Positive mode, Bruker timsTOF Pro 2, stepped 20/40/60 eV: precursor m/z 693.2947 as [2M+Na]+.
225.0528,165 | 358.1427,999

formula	C21H21NO3
fragments	225.0528 C12H10NaO3+
rdbe	12
groups	carboxylic acid, amide, benzene ring
smiles	O=C(CC1(C(=O)O)Cc2ccccc2C1)Nc1ccc2c(c1)CCC2
